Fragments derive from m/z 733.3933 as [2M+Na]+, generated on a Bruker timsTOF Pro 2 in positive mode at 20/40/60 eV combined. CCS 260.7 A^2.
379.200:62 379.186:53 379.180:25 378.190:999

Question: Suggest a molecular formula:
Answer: C19H25N5O2
